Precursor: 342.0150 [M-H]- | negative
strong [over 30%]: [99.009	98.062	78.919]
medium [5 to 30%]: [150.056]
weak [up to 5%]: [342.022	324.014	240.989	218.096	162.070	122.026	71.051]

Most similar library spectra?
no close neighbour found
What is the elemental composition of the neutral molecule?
C14H15BrFNO3
Which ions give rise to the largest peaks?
162.070 C10H9FN-; 150.056 C8H8NO2-; 99.009 C4H3O3-; 98.062 C5H8NO-; 78.919 Br-
Peaks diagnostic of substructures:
78.919 = bromide
Notes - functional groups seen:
carboxylic acid, amide, benzene ring, pyrrolidine, aryl fluoride, aryl bromide
Report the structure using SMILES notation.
O=C(O)CCC(=O)N1CCCC1c1cc(F)cc(Br)c1
MS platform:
Bruker timsTOF Pro 2
Which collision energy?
40 eV
CCS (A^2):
174.1
